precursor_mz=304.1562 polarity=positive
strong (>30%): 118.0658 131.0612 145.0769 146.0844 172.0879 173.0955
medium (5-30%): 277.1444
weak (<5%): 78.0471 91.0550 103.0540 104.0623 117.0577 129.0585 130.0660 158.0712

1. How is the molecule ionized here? [M+H]+
2. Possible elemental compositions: C15H26FNS2 (-0.5 ppm), C18H17N5 (+1.7 ppm), C15H18FN5O (-2.0 ppm), C9H23ClFN5O3 (+5.2 ppm), C15H23F2NOS (+6.9 ppm); 22 CHNOPSFCl formulas within 10 ppm
3. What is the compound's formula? C18H17N5
4. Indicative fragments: 91.0550 = benzyl/tropylium
5. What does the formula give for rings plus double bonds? 13
6. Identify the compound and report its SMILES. Cc1cc(CNc2ccc(CC#N)cc2)ccc1-n1cncn1
7. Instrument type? Bruker timsTOF Pro 2
8. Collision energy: 40 eV
9. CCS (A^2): 167.6
